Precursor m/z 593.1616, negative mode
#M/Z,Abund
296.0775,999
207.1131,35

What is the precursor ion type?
[2M-H]-
Neutral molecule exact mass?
297.0835
What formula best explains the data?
C14H16FNO3S
Molecular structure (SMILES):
c1(CSC)cc(F)ccc1CNC(=O)C1(C(=O)O)CC1
Which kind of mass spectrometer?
Bruker timsTOF Pro 2
Energy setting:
20/40/60 eV combined
Collision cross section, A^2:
226.4
